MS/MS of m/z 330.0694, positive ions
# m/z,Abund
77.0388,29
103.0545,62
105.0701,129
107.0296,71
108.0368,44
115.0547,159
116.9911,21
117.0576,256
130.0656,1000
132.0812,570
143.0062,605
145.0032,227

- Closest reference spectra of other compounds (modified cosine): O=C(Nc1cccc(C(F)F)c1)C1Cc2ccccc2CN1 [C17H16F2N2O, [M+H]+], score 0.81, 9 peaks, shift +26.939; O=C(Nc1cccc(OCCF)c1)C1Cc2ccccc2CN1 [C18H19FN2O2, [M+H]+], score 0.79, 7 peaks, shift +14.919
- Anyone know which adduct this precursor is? [M+H-NH3]+
- Formula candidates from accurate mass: C18H16ClFN2O2 (+0.7 ppm), C10H15ClN8O4 (-5.2 ppm), C13H25Cl2O4P (+5.6 ppm), C11H21ClFN2O5P (+7.5 ppm), C14H12ClFN8 (+8.4 ppm); 98 CHNOPSFCl formulas within 10 ppm
- From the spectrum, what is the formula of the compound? C18H16ClFN2O2
- Which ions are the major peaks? 143.0062 C7H5ClF+, 132.0812 C9H10N+, 130.0656 C9H8N+
- Is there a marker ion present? 77.0388 = phenyl
- What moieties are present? amide, benzene ring, aryl fluoride, aryl chloride
- Write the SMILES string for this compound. c1(Cl)cccc(F)c1CC(=O)N1Cc2ccccc2CC1C(N)=O
- Instrument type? Bruker timsTOF Pro 2
- Which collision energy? 60 eV
- CCS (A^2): 167.4
